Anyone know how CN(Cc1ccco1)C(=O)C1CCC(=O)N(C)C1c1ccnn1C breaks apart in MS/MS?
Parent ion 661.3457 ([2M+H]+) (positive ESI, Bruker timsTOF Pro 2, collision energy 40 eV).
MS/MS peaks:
strong (>30%): 220.106 [C11H14N3O2+] 220.111 232.106 [C12H14N3O2+] 331.178 [C17H23N4O3+]
medium (5-30%): 81.034 [C5H5O+] 189.066 [C10H9N2O2+]
CCS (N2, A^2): 265.6
